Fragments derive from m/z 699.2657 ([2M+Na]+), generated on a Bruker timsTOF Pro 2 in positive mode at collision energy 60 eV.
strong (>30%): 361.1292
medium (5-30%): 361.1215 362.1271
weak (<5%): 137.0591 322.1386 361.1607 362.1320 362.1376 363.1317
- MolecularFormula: C18H18N4O3
- Give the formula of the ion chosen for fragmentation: C36H36N8NaO6+
- Substructures: amide; methoxy; benzene ring
- Please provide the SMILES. COc1cc(OC)cc(C(=O)Nc2ccccc2-c2nncn2C)c1
